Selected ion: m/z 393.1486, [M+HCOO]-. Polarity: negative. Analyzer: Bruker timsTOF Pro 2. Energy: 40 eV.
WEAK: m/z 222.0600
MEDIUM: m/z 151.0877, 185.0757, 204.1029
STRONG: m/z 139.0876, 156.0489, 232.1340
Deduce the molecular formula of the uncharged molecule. C18H24N2O3S. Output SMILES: COc1ccc(CCC(=O)N2CSCC2C(=O)NCC2CC2)cc1.
